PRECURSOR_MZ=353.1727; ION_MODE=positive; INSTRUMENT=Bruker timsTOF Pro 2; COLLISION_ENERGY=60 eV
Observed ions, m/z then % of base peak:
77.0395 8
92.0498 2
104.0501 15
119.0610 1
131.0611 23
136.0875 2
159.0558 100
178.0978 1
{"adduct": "[M+H]+", "formula": "C18H20N6O2", "smiles": "n1ccc(C2NC(=O)CCC2NC(=O)c2cnn3ccc(C)cc23)n1C"}
